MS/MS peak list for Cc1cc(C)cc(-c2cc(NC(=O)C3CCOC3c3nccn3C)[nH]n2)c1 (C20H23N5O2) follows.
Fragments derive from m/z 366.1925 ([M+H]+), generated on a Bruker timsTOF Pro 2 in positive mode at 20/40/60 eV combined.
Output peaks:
m/e	Relative intensity	label
83.061	10	C4H7N2+
97.029	5	C5H5O2+
107.061	6	C6H7N2+
109.040	6	C5H5N2O+
111.056	11	C5H7N2O+
120.069	7	C7H8N2+
121.076	7	C7H9N2+
122.084	8	C7H10N2+
123.092	10	C7H11N2+
133.077	18	C8H9N2+
135.092	14	C8H11N2+
149.072	6	C8H9N2O+
153.103	24	C8H13N2O+
161.072	12	C9H9N2O+
179.082	84	C9H11N2O2+
188.119	8	C11H14N3+
214.098	14	C12H12N3O+
266.130	13	C16H16N3O+
284.140	7	C16H18N3O2+
366.193	100	C20H24N5O2+
Collision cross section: 198.4
